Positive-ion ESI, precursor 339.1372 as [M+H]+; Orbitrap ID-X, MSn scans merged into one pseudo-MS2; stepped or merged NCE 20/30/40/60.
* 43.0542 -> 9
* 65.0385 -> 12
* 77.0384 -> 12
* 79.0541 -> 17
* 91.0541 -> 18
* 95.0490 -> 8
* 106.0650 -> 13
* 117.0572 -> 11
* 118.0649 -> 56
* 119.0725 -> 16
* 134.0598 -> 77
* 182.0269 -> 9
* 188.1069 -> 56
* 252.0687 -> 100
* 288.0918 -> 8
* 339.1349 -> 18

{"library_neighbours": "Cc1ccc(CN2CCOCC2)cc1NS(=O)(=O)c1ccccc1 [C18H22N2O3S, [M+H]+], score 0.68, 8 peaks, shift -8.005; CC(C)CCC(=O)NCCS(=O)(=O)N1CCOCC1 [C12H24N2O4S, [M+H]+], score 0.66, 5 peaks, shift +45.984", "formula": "C16H22N2O4S", "groups": "amide, sulfonamide, benzene ring, morpholine", "smiles": "CC(C)C(=O)N1CCc2cc(S(=O)(=O)N3CCOCC3)ccc21"}
